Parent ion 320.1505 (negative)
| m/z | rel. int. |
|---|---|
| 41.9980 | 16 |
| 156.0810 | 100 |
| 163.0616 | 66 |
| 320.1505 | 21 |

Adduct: [M-H]-
Neutral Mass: 321.1590
Formula: C18H19N5O
Fragments: 163.0616 C7H7N4O-, 156.0810 C11H10N-, 41.9980 CNO-
Diagnostic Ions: 41.9980 = cyanate
Smiles: O=C(NCCNc1ncccn1)C(c1ccccc1)n1cccc1
Instrument: Orbitrap ID-X
Collision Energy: NCE 15
